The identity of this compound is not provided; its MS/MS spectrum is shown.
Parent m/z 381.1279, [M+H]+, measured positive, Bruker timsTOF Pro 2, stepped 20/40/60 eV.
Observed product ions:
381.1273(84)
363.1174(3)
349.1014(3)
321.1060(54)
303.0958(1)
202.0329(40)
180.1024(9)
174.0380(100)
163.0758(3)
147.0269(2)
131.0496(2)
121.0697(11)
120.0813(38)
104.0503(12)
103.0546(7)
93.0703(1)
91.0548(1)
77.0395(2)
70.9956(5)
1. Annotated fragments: 321.1060 C19H17N2OS+, 202.0329 C11H8NOS+, 174.0380 C10H8NS+
2. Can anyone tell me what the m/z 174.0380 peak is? C10H8NS+
3. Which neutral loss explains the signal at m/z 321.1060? C2H4O2
4. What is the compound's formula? C21H20N2O3S
5. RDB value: 13
6. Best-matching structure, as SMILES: COC(=O)C(Cc1ccccc1)NC(=O)Cc1csc(-c2ccccc2)n1
